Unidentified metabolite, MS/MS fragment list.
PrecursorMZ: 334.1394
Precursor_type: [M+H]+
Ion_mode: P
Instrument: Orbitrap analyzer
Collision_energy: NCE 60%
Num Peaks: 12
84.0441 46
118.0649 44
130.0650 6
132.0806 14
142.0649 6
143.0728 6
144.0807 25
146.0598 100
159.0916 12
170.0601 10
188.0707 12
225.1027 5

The [M+H]+ assignment implies a neutral mass of 334.1394 - 1.0073 = 333.1321 Da.
24 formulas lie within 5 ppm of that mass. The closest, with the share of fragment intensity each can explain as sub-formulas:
C16H19N3O5 -1.0 ppm, 100%
C10H20N7O4P +2.1 ppm, 98%
C17H20FN3OS +3.0 ppm, 96%
Candidate C16H19N3O5 preferred (-1.0 ppm, RDBE 9); candidates such as C10H20N7O4P achieve the same coverage only with more heteroatom kinds.
Fragment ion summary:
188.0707 C11H10NO2+, loss of C5H10N2O3
170.0601 C11H8NO+, loss of C5H12N2O4
159.0916 C10H11N2+, loss of C6H9NO5; tryptophan immonium
144.0807 C10H10N+, loss of C6H10N2O5
142.0649 C10H8N+, loss of C6H12N2O5
132.0806 C9H10N+, loss of C7H10N2O5
130.0650 C9H8N+, loss of C7H12N2O5; indolylmethyl (quinolinium)
118.0649 C8H8N+, loss of C8H12N2O5
84.0441 C4H6NO+, loss of C12H14N2O4
Proposed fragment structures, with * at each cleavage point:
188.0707 *C(Cc1c[nH]c2ccccc12)C(=O)O
170.0601 *C(=O)C(*)Cc1c[nH]c2ccccc12
159.0916 *NC(*)Cc1c[nH]c2ccccc12
144.0807 *C(*)Cc1c[nH]c2ccccc12
The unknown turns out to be Bestim; its formula is C16H19N3O5 and its SMILES is NC(CCC(=O)NC(Cc1c[nH]c2ccccc12)C(=O)O)C(=O)O.
Compound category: Amino acids, peptides, and analogues
